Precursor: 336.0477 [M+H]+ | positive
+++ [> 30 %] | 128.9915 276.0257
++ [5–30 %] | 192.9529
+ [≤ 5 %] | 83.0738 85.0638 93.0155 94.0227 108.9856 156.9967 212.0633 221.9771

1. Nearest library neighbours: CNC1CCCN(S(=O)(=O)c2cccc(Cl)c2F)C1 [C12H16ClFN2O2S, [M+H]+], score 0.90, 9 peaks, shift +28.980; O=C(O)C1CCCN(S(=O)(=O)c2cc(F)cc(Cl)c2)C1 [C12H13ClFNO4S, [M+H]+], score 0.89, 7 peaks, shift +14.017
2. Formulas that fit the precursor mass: C22H9NOS (-0.2 ppm), C13H15ClFNO4S (+3.0 ppm), C15H6FN7S (+4.4 ppm), C7H16ClFN5O3PS (+6.0 ppm); 96 CHNOPSFCl formulas within 10 ppm
3. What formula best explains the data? C13H15ClFNO4S
4. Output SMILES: C1CCCC(CC(=O)O)N1S(=O)(=O)c1cc(F)cc(Cl)c1
5. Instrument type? Bruker timsTOF Pro 2
6. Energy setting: 20/40/60 eV combined
